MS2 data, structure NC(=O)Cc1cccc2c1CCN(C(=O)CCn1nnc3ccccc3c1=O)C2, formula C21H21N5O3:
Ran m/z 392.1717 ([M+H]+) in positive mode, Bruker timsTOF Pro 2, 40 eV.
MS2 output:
# +++ (over 30%)
129.070 [C10H9+] / 157.065 [C11H9O+]
# ++ (5 to 30%)
121.029 / 146.098 [C10H12N+] / 172.077 [C11H10NO+] / 173.108 [C11H13N2+] / 189.103 [C11H13N2O+] / 245.129 [C14H17N2O2+]
